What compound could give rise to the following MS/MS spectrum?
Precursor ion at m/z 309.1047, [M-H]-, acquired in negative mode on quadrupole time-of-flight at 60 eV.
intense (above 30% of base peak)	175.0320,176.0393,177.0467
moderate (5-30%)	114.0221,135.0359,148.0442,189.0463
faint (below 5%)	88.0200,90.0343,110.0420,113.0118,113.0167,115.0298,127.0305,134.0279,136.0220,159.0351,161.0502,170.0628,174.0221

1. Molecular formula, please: C18H15FN2O2
2. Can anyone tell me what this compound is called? 2-[2-(2,3-dihydro-1-benzofuran-5-yl)ethyl]-7-fluoro-3,4-dihydroquinazolin-4-one
3. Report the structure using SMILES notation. O=c1[nH]c(CCc2ccc3c(c2)CCO3)nc2cc(F)ccc12
